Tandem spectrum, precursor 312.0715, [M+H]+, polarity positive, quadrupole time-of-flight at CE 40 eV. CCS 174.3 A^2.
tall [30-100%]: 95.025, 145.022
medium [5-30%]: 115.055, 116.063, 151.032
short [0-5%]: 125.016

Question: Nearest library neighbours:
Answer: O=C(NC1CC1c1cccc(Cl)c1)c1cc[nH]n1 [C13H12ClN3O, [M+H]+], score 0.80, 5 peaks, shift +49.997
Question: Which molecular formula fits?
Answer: C14H12ClF2N3O
Question: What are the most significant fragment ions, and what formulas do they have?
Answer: 116.063 C4H7FN3+; 95.025 C4H3N2O+
Question: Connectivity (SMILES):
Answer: c1cc(C(=O)NC2CC2c2cccc(Cl)c2)nn1C(F)F
